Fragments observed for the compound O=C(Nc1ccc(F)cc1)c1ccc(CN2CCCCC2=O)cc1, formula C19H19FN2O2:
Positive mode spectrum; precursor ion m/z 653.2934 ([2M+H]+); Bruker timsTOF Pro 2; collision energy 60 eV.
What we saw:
large	228.0823 [C14H11FNO+], 327.1501 [C19H20FN2O2+]
medium	84.0807 [C5H10N+], 112.0766 [C6H10NO+], 216.1021 [C13H14NO2+]
